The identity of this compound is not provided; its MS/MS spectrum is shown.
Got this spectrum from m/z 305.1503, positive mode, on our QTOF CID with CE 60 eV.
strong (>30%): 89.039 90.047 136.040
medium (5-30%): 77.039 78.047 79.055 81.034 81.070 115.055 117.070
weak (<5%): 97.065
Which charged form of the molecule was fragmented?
[M+H]+
Formula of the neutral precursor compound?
C16H20N2O4
Structure, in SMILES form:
C1CC2OC1CC2C(=O)NC(CC)c1cccc([N+](=O)[O-])c1
